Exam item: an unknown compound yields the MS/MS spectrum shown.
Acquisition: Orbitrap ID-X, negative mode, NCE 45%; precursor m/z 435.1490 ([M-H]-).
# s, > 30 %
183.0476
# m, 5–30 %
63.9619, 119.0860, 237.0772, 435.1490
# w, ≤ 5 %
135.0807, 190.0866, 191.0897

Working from [M-H]-: M = 435.1490 + 1.0073 = 436.1563 Da.
formula_candidates=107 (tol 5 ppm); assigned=C23H24N4O3S; error=-1.5 ppm; rdbe=14
Annotated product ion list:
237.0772 C13H9N4O-, loss of C10H14O2S
183.0476 C9H11O2S-, loss of C14H12N4O
119.0860 C9H11-, loss of C14H12N4O3S
63.9619 O2S-, loss of C23H23N4O
Output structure COc1ccc2nc(-c3ccc(C)c(NS(=O)(=O)c4cc(C)c(C)cc4C)c3)cn2n1, formula C23H24N4O3S.
